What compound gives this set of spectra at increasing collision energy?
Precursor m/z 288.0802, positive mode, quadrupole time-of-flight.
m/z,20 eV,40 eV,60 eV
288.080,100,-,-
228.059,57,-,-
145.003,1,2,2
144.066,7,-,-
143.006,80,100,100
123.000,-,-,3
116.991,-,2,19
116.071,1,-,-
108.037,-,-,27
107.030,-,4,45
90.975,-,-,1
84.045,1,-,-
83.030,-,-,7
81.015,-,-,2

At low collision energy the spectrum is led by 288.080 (C13H16ClFNO3+); at high energy, 143.006 (C7H5ClF+) takes over.
Adduct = [M+H]+
Fragments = 228.059 C11H12ClFNO+, 143.006 C7H5ClF+, 108.037 C7H5F+, 107.030 C7H4F+
Formula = C13H15ClFNO3
Smiles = COC(=O)C1CN(Cc2cccc(Cl)c2F)CCO1
